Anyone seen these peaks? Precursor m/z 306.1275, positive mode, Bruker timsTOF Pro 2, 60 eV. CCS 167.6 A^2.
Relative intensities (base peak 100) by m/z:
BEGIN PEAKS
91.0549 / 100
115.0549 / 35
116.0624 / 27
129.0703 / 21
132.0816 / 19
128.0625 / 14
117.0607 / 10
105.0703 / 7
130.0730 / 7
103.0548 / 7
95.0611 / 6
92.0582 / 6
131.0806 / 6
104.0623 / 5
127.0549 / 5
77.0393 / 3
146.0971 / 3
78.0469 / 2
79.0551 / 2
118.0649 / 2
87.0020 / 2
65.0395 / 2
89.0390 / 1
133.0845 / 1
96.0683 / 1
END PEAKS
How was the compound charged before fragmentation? [M+H]+. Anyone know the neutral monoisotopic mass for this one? 305.1198. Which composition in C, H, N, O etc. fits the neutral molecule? C15H19N3O2S. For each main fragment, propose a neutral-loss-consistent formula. 132.0816 C9H10N+, 129.0703 C10H9+, 116.0624 C9H8+, 115.0549 C9H7+, 91.0549 C7H7+. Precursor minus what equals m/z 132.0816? C6H10N2O2S. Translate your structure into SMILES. CCn1cnc(S(=O)(=O)N2CCc3ccccc3C2C)c1.
